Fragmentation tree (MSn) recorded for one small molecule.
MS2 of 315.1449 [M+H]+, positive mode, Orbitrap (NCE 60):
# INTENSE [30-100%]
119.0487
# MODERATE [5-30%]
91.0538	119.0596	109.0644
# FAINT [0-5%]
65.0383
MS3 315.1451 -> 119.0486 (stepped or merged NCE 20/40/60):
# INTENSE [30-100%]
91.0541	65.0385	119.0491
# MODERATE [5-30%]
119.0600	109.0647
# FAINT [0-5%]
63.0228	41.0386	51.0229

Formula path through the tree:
C16H19N4O3+ -(C8H12N4O2)-> C8H7O+
1. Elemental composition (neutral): C16H18N4O3
2. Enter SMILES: COCCNC(=O)c1nccnc1NC(=O)c1ccc(C)cc1
3. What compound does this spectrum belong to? N-(2-METHOXYETHYL)-3-(4-METHYLBENZAMIDO)PYRAZINE-2-CARBOXAMIDE
